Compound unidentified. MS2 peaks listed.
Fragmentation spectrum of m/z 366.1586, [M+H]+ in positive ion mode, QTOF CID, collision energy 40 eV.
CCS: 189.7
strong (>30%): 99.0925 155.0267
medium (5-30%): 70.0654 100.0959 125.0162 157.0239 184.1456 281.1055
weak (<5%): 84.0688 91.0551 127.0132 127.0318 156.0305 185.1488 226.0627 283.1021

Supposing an [M+H]+ ion, M works out to 366.1586 - 1.0073 = 365.1513 Da.
Considering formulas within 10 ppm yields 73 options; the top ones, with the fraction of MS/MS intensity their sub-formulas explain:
C10H24N9O2PS +0.5 ppm, 95%
C18H24ClN3O3 +1.9 ppm, 95%
C17H24N3O4P +2.4 ppm, 95%
C16H20FN5O4 +3.8 ppm, 95%
C18H24ClN3O3 and C17H24N3O4P tie on the fragments. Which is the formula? C18H24ClN3O3 (+1.9 ppm, RDBE 8).
Fragment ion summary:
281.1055 C14H18ClN2O2+, loss of C4H7NO
184.1456 C9H18N3O+, loss of C9H7ClO2
155.0267 C8H8ClO+, loss of C10H17N3O2
127.0318 C7H8Cl+, loss of C11H17N3O3
125.0162 C7H6Cl+, loss of C11H19N3O3; chlorobenzyl
99.0925 C5H11N2+, loss of C13H14ClNO3
70.0654 C4H8N+, loss of C14H17ClN2O3
Match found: C18H24ClN3O3 / COc1ccc(Cl)cc1CC(=O)N1CCN(CC(=O)NC2CC2)CC1
